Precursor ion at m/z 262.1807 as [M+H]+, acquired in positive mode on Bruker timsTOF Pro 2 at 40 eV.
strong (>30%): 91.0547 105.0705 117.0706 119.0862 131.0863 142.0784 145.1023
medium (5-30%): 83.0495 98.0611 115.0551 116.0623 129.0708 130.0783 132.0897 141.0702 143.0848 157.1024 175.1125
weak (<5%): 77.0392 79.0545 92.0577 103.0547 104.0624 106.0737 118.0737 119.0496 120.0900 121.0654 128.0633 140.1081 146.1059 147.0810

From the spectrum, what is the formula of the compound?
C16H23NO2
Structure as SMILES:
Cc1ccccc1C1(C(=O)NC(C)C)CCOCC1
